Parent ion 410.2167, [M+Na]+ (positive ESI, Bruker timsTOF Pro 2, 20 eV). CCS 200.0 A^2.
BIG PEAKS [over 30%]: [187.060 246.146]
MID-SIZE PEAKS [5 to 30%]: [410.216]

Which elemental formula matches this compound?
C20H29N5O3
State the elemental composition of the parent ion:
C20H29N5NaO3+
Label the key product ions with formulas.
246.146 C13H21NNaO2+, 187.060 C7H8N4NaO+
Groups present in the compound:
alcohol, urea, benzene ring
Proposed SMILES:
Cc1cccc(OCC(O)CN(C(=O)NCc2nnc3n2CCC3)C(C)C)c1
